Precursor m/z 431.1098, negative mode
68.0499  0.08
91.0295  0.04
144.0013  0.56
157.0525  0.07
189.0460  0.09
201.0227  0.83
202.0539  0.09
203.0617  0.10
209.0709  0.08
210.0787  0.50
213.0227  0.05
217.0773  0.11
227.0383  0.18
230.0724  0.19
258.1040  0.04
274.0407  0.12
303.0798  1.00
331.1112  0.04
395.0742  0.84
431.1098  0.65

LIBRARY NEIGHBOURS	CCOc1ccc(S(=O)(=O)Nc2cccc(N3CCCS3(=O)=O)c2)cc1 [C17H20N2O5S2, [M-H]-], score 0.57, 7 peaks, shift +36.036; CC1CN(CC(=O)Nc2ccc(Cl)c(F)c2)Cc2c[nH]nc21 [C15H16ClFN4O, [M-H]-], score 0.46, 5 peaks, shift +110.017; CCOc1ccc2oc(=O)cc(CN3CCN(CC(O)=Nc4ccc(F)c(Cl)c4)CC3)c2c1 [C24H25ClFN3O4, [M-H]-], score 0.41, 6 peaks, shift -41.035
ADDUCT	[M-H]-
FORMULA	C21H19ClF2N4O2
FRAGMENTS	91.0295 C5H3N2-, 68.0499 C4H6N-
GROUPS	amide, lactam, tertiary amine, benzene ring, piperidine, aryl fluoride, aryl chloride
SMILES	O=C(CN1CCC2(CC1)N=C(c1cccc(F)c1)C(=O)N2)Nc1ccc(F)c(Cl)c1
INSTRUMENT	Orbitrap ID-X
COLLISION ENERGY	merged NCE 20/45/60
